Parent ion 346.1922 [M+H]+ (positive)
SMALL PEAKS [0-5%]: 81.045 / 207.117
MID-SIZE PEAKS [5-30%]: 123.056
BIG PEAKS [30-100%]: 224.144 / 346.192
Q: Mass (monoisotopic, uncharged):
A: 345.1841
Q: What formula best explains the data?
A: C22H23N3O
Q: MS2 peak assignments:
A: 224.144 C16H18N+; 123.056 C6H7N2O+
Q: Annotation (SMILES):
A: O=C(CCc1c[nH]cn1)N1CCc2ccccc2C1Cc1ccccc1
Q: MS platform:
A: Bruker timsTOF Pro 2
Q: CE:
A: 20 eV
Q: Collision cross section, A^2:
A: 184.6
